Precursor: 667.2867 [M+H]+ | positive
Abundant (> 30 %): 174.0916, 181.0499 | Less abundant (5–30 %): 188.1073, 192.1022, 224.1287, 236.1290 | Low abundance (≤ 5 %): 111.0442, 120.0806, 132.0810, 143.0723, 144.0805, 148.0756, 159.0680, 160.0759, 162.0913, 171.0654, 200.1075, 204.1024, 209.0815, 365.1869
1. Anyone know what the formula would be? C35H42N2O11
2. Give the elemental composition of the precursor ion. C35H43N2O11+
3. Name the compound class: Yohimbine alkaloids
4. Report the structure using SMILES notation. CCOC(=O)Oc1c(OC)cc(C(=O)OC2CC3CN4CCc5c([nH]c6cc(OC)ccc56)C4CC3C(C(=O)OC)C2OC)cc1OC
5. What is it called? syrosingopine
6. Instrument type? Orbitrap ID-X
7. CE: NCE 45%
